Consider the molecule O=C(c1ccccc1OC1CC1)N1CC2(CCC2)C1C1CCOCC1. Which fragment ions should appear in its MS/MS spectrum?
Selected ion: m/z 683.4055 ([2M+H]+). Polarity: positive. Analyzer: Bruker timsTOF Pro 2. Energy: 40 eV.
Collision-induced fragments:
- 121.0292 | 19.0 [C7H5O2+]
- 121.1019 | 6.7 [C9H13+]
- 147.1163 | 9.9 [C11H15+]
- 161.0609 | 80.6 [C10H9O2+]
- 178.0875 | 17.0 [C10H12NO2+]
- 190.0860 | 20.0 [C11H12NO2+]
- 222.1867 | 31.7
- 342.2073 | 100.0 [C21H28NO3+]
Ion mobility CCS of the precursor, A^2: 254.9
